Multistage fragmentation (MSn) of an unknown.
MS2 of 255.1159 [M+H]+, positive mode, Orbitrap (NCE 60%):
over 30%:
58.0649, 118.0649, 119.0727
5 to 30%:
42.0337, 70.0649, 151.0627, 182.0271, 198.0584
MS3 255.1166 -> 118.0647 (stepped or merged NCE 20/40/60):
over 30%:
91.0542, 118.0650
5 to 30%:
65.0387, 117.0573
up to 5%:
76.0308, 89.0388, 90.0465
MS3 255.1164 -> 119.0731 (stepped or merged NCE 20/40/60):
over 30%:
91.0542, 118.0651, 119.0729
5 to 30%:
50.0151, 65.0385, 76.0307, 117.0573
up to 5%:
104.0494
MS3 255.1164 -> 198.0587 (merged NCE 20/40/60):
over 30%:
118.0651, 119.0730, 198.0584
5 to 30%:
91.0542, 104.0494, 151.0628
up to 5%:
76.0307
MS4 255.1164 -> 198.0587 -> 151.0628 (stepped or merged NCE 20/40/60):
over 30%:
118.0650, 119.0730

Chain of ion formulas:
C12H19N2O2S+ -(C4H11NO2S)-> C8H8N+
C12H19N2O2S+ -(C4H10NO2S)-> C8H9N+
C12H19N2O2S+ -(C3H7N)-> C9H12NO2S+ -(CH3S)-> C8H9NO2+
{"formula": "C12H18N2O2S", "smiles": "CN1CCN(c2ccc(S(C)(=O)=O)cc2)CC1"}
